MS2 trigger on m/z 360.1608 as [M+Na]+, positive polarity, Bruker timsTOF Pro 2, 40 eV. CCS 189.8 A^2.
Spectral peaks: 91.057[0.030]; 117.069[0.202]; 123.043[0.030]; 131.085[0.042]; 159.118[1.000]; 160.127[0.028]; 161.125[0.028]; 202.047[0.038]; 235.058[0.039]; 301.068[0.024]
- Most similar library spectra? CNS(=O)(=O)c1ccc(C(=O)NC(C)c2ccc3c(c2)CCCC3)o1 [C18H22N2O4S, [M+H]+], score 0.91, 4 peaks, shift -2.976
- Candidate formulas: C18H27NO3S (+1.2 ppm), C10H23N7O6 (+1.8 ppm), C12H28N5O2PS (+4.3 ppm), C17H30Cl2FN (-7.0 ppm); 30 CHNOPSFCl formulas within 10 ppm
- Based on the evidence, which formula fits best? C18H27NO3S
- Structure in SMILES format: CC(NS(=O)(=O)CC1CCOCC1)c1ccc2c(c1)CCCC2
- Compound: 1-(oxan-4-yl)-N-[1-(5,6,7,8-tetrahydronaphthalen-2-yl)ethyl]methanesulfonamide
